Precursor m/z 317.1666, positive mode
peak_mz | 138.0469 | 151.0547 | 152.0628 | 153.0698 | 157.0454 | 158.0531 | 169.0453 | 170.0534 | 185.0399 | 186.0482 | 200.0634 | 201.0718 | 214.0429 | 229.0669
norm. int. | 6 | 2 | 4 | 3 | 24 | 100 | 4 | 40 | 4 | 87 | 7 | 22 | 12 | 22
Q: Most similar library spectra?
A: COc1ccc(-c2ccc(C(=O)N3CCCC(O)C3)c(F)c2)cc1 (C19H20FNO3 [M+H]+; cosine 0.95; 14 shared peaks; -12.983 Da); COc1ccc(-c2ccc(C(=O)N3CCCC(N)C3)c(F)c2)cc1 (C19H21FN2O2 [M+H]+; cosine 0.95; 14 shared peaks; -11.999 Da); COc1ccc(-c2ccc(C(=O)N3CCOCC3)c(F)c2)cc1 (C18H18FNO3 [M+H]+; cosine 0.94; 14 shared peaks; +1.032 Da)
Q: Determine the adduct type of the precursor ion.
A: [M+H]+
Q: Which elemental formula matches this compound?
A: C18H21FN2O2
Q: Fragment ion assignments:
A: 201.0718 C13H10FO+; 186.0482 C12H7FO+; 170.0534 C12H7F+; 158.0531 C11H7F+; 157.0454 C11H6F+
Q: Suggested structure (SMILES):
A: COc1ccc(-c2ccc(C(=O)N(C)C(C)CN)c(F)c2)cc1
Q: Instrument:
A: Bruker timsTOF Pro 2
Q: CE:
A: 60 eV
Q: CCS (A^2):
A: 182.5
